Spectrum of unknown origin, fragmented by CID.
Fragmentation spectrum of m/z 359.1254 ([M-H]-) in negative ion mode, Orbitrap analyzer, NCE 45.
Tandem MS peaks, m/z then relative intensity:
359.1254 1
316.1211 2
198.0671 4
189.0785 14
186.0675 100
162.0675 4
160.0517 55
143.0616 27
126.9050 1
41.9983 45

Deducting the [M-H]- adduct from the precursor gives 359.1254 + 1.0073 = 360.1327 Da.
Within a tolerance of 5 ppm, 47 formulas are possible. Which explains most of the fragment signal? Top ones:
C11H20N8O4S -0.4 ppm, 98%
C14H16F4N6O +1.4 ppm, 99%
C19H16N6O2 -2.2 ppm, 100%
C10H18FN10O2P -2.5 ppm, 100%
C11H18ClFN10O -3.0 ppm, 98%
Result: C19H16N6O2 (-2.2 ppm, RDBE 15). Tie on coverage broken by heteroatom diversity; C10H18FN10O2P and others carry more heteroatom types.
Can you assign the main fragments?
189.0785 C9H9N4O-, loss of C10H6N2O
186.0675 C10H8N3O-, loss of C9H7N3O
160.0517 C8H6N3O-, loss of C11H9N3O
143.0616 C9H7N2-, loss of C10H8N4O2
41.9983 CNO-, loss of C18H15N5O; cyanate
Pieces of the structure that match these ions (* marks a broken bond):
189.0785 *N1CCc2nc3cc[nH]n3c(=O)c2C1
186.0675 *N(*)C(=O)c1cc(-c2ccccc2)n[nH]1
143.0616 *c1cc(-c2ccccc2)n[nH]1
It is 7-[(3-phenyl-1H-pyrazol-5-yl)carbonyl]-5,6,7,8-tetrahydropyrazolo[1,5-a]pyrido[4,3-d]pyrimidin-9(1H)-one, C19H16N6O2; SMILES string O=C(c1cc(-c2ccccc2)n[nH]1)N1CCc2nc3cc[nH]n3c(=O)c2C1.
